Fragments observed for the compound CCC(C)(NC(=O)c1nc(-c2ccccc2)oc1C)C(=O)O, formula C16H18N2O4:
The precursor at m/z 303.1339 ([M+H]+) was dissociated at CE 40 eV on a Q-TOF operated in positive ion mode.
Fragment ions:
large | 186.0554,158.0606,116.0498
medium | 144.0447
small | 185.0719,89.0390,72.0808
Collision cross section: 172.6
